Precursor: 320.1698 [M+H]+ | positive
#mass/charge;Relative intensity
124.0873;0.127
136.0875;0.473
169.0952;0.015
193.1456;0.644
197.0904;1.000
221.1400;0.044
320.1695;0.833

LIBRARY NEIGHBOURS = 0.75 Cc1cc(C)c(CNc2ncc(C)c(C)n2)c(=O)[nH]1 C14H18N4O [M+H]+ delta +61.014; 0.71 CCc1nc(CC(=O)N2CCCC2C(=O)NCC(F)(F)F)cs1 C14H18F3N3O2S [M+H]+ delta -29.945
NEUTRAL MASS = 319.1620
CANDIDATE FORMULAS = C13H20F3N5O (+1.7 ppm), C10H21F4N5O2 (-1.9 ppm), C15H26FNO3S (+2.4 ppm), C12H22FN5O4 (-9.6 ppm); 22 CHNOPSFCl formulas within 10 ppm
FORMULA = C13H20F3N5O
PRECURSOR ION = C13H21F3N5O+
SMILES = CC(C(=O)NCC(F)(F)F)N(C)Cc1nnc(C2CC2)n1C
INSTRUMENT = Bruker timsTOF Pro 2
COLLISION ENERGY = 20 eV
CCS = 171.8
